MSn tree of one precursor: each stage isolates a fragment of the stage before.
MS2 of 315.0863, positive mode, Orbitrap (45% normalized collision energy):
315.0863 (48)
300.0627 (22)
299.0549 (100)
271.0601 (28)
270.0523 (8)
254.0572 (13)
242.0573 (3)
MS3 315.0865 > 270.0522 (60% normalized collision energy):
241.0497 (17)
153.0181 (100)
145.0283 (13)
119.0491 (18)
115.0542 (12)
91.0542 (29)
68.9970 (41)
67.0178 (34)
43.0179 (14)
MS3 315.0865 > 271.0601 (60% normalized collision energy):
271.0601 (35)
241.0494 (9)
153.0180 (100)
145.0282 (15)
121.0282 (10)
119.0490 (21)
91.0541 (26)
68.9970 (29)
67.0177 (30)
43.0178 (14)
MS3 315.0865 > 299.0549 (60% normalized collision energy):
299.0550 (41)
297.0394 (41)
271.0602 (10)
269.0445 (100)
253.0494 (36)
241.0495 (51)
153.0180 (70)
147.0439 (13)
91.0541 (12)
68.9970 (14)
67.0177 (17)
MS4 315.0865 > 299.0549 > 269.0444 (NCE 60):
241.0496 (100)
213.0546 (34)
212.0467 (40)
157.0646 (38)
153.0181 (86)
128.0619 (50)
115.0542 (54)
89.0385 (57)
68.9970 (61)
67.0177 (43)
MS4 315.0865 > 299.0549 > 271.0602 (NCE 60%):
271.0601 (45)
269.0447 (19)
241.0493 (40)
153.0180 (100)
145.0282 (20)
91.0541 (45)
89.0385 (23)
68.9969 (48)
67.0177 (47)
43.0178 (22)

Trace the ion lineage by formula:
C17H15O6+ -(C2H5O)-> C15H10O5+
C17H15O6+ -(C2H4O)-> C15H11O5+
C17H15O6+ -(CH4)-> C16H11O6+ -(CH2O)-> C15H9O5+
C17H15O6+ -(CH4)-> C16H11O6+ -(CO)-> C15H11O5+
Q: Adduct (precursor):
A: [M+H]+
Q: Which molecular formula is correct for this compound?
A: C17H14O6
Q: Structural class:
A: Flavonoids
Q: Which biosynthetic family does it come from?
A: Shikimates and Phenylpropanoids > Flavonoids
Q: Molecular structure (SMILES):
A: COc1cc(O)c2c(=O)cc(-c3ccc(O)c(OC)c3)oc2c1
Q: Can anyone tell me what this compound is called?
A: Velutin
